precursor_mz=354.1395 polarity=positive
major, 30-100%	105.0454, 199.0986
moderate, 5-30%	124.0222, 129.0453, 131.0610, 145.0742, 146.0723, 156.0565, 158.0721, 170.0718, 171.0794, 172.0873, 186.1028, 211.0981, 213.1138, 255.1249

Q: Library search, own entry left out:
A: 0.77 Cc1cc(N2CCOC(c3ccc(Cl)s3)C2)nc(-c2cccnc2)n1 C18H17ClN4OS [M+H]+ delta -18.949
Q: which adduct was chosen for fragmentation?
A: [M+H]+
Q: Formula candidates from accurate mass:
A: C14H27NO5S2 (-2.4 ppm), C18H19N5OS (+3.4 ppm), C10H18ClF2N9O (+8.9 ppm); 66 CHNOPSFCl formulas within 10 ppm
Q: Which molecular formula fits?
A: C18H19N5OS
Q: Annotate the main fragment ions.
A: 255.1249 C14H15N4O+; 199.0986 C11H11N4+; 172.0873 C10H10N3+; 156.0565 C9H6N3+; 146.0723 C8H8N3+; 131.0610 C8H7N2+; 129.0453 C8H5N2+; 105.0454 C6H5N2+
Q: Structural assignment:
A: Cc1csc(C2CN(c3cc(-c4ccncc4)nc(C)n3)CCO2)n1
Q: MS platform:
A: Bruker timsTOF Pro 2
Q: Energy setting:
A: 60 eV
Q: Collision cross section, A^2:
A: 184.7
